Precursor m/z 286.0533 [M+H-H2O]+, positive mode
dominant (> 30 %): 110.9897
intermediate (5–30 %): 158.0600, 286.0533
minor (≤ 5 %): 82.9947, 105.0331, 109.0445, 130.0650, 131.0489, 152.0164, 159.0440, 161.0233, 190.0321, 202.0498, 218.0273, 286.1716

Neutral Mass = 303.0565
Formula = C15H13NO4S
Fragments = 161.0233 C9H5O3+, 158.0600 C10H8NO+, 152.0164 C7H6NOS+, 110.9897 C5H3OS+
Rdbe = 10
Groups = amide; alcohol; furan; thiophene
Smiles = O=C(NCC(O)c1ccc(-c2ccco2)o1)c1cccs1
Instrument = Orbitrap ID-X
Collision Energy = NCE 15/20/60 merged
